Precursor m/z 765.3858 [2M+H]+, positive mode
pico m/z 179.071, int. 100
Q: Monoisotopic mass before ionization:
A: 382.1893
Q: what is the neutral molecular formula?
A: C22H26N2O4
Q: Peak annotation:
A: 179.071 C10H11O3+
Q: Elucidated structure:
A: COc1cc(CNCc2cccc(NC(=O)C3CCC3)c2)cc2c1OCCO2
Q: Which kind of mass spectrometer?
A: Bruker timsTOF Pro 2
Q: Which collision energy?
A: 60 eV
Q: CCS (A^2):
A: 271.4
